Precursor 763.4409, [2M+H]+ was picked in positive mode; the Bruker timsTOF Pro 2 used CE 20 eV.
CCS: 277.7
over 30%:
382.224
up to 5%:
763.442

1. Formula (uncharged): C21H27N5O2
2. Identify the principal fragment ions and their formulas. 382.224 C21H28N5O2+
